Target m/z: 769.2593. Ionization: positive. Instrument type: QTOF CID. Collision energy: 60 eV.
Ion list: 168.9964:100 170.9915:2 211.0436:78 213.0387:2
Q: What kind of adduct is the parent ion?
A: [2M+H]+
Q: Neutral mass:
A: 384.1256
Q: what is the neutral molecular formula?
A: C19H20N4O3S
Q: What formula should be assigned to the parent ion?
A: C38H41N8O6S2+
